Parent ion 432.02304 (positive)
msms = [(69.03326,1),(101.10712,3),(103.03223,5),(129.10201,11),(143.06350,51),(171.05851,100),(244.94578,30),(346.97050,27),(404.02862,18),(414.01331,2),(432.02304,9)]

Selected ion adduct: [M+H]+. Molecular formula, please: C15H18IN3O2S. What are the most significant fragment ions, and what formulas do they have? 404.02862 C14H19IN3OS+; 346.97050 C11H12IN2OS+; 244.94578 C8H6IO+; 171.05851 C7H11N2OS+; 143.06350 C6H11N2S+; 129.10201 C6H13N2O+; 103.03223 C3H7N2S+. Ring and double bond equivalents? 8. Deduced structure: CCC1C(=O)NCCN1C(=S)NC(=O)c1ccc(C)c(I)c1. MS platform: Orbitrap ID-X. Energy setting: NCE 15.
